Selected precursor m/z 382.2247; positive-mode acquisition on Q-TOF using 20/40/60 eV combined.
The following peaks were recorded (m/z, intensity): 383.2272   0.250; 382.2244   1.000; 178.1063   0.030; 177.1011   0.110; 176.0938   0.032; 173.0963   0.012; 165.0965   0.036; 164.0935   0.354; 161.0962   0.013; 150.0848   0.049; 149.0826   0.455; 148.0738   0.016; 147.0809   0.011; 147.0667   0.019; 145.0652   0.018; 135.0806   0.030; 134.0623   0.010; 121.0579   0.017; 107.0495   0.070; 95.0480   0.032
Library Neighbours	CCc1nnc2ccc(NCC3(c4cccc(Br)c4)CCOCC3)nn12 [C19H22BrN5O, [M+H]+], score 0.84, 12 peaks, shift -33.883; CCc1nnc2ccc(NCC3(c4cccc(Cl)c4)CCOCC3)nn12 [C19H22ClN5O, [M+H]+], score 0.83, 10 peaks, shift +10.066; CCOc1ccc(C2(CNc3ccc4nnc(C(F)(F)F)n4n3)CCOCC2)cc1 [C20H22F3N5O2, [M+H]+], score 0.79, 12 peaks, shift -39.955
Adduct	[M+H]+
Candidate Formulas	C18H36FNO2S2 (+0.7 ppm), C13H29ClFN9O (+1.7 ppm), C21H27N5O2 (+2.5 ppm), C13H28F5N5O2 (+2.9 ppm), C21H35NOS2 (+3.7 ppm); 35 CHNOPSFCl formulas within 10 ppm
Formula	C21H27N5O2
Smiles	CCOc1ccc(C2(CNc3ccc4nnc(CC)n4n3)CCOCC2)cc1
